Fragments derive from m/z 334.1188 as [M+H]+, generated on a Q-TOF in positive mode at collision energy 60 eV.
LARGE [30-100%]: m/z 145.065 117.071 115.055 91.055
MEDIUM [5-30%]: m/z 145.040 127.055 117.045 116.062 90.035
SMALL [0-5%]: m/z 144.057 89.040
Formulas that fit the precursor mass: C19H15N3O3 (+0.5 ppm), C13H26Cl2FNOS (+5.7 ppm), C10H20N7O2PS (-6.5 ppm); 70 CHNOPSFCl formulas within 10 ppm. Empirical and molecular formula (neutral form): C19H15N3O3. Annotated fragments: 145.065 C10H9O+, 145.040 C8H5N2O+, 117.071 C9H9+, 115.055 C9H7+, 91.055 C7H7+. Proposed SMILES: CC(NC(=O)c1n[nH]c2ccccc2c1=O)c1cc2ccccc2o1.
